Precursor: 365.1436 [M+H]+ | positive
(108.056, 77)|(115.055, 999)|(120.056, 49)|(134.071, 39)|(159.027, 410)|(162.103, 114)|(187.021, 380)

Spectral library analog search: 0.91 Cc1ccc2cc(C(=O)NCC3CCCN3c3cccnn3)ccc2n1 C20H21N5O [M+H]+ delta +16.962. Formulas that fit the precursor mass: C20H20N4OS (+1.5 ppm), C15H15F3N8 (-2.3 ppm), C11H21ClN8O4 (-3.0 ppm), C16H26Cl2F4 (+4.3 ppm), C21H21N2O2P (+6.2 ppm); 102 CHNOPSFCl formulas within 10 ppm. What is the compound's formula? C20H20N4OS. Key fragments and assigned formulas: 187.021 C11H7OS+; 162.103 C9H12N3+; 159.027 C10H7S+; 134.071 C7H8N3+; 120.056 C6H6N3+; 108.056 C5H6N3+. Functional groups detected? amide; benzene ring; pyrrolidine; thiophene. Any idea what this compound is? 4-phenyl-N-{[1-(pyridazin-3-yl)pyrrolidin-2-yl]methyl}thiophene-3-carboxamide. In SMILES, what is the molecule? O=C(NCC1CCCN1c1cccnn1)c1cscc1-c1ccccc1. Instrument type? Bruker timsTOF Pro 2. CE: 60 eV. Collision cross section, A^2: 186.8.
